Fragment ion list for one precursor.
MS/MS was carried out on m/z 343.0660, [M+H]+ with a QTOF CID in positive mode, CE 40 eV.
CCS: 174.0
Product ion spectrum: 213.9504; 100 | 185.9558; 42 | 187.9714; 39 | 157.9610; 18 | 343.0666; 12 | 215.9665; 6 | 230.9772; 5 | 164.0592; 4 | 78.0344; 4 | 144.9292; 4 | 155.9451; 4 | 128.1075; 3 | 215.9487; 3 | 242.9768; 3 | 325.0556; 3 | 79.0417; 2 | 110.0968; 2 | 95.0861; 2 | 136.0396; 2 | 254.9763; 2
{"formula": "C14H19BrN2O3", "smiles": "Cn1cc(Br)c(C(=O)N2CCC(C)(CO)CC2)cc1=O"}
